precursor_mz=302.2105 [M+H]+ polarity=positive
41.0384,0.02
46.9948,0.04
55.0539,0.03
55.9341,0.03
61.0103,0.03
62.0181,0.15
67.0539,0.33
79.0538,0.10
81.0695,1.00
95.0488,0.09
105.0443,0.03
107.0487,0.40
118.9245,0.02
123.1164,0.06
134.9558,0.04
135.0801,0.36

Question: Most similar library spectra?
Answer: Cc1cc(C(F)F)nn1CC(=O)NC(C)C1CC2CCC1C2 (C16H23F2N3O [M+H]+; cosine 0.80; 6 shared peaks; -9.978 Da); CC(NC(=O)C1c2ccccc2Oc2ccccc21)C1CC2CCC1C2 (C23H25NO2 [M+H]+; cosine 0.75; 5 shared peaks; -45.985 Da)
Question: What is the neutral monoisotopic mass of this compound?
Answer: 301.2042
Question: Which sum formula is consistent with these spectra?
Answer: C19H27NO2
Question: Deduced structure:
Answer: CCC(Oc1ccccc1)C(=O)NC(C)C1CC2CCC1C2
Question: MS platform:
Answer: Orbitrap ID-X
Question: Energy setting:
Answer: NCE 60
